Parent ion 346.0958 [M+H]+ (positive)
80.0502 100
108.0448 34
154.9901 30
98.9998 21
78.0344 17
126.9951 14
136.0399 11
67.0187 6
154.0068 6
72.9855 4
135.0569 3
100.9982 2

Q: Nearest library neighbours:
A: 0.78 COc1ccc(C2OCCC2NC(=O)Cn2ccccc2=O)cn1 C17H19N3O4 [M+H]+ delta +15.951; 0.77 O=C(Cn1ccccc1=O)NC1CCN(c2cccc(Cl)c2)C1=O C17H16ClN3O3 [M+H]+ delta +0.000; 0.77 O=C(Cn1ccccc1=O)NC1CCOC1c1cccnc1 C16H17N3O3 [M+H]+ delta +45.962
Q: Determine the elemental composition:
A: C17H16ClN3O3
Q: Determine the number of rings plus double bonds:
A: 11
Q: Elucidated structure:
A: Cn1ccc(C(=O)Nc2ccc(C(=O)NC3CC3)c(Cl)c2)cc1=O
Q: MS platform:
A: Bruker timsTOF Pro 2
Q: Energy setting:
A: 60 eV
Q: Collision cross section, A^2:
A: 173.8
